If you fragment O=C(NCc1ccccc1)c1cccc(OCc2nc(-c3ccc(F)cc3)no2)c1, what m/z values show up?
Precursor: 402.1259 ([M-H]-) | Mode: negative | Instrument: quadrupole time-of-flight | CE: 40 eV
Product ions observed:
abundant: 174.020, 226.087, 265.075. less abundant: 93.036, 190.038, 236.071, 236.075, 293.060.
Collision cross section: 190.9
